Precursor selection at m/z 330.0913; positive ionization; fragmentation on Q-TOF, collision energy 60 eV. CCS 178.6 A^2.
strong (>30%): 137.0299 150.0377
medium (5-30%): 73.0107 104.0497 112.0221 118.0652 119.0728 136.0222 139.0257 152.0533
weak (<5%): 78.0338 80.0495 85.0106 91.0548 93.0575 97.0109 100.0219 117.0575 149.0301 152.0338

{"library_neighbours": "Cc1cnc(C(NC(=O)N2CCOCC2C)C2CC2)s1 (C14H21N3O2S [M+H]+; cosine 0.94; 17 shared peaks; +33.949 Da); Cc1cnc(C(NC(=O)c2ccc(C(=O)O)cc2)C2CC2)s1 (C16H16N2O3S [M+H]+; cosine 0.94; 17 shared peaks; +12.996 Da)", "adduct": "[M+H]+", "formula": "C16H15N3O3S", "fragments": "152.0533 C8H10NS+, 150.0377 C8H8NS+, 149.0301 C8H7NS+, 137.0299 C7H7NS+, 136.0222 C7H6NS+, 112.0221 C5H6NS+, 78.0338 C5H4N+", "smiles": "Cc1cnc(C(NC(=O)c2cc(-c3ccco3)on2)C2CC2)s1"}
